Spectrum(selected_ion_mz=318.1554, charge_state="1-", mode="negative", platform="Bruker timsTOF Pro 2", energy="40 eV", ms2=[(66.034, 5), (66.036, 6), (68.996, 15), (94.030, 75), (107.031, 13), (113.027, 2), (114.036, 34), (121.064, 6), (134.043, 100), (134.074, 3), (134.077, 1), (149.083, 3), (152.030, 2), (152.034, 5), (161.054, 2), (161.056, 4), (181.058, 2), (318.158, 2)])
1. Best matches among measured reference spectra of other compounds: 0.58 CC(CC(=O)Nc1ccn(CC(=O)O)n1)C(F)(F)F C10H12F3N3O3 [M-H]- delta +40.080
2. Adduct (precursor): [M-H]-
3. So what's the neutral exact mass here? 319.1620
4. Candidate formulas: C10H21F4N5O2 (-1.4 ppm), C13H20F3N5O (+2.1 ppm), C10H24F3N5OS (-8.4 ppm), C13H26ClN5S (+9.2 ppm); 22 CHNOPSFCl formulas within 10 ppm
5. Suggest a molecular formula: C13H20F3N5O
6. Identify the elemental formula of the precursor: C13H19F3N5O-
7. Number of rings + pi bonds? 5
8. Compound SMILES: CC(C(=O)NCC(F)(F)F)N(C)Cc1nnc(C2CC2)n1C
9. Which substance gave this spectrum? 2-{[(5-cyclopropyl-4-methyl-4H-1,2,4-triazol-3-yl)methyl](methyl)amino}-N-(2,2,2-trifluoroethyl)propanamide
